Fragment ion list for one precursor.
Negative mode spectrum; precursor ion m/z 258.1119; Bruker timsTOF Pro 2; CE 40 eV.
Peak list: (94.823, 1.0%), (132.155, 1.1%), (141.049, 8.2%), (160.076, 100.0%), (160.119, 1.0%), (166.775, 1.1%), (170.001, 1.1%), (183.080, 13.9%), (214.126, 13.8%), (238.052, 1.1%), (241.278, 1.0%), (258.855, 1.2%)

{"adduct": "[M-H]-", "formula": "C15H17NO3", "smiles": "O=C(O)C1CCN(C(=O)c2ccc3c(c2)CCC3)C1"}
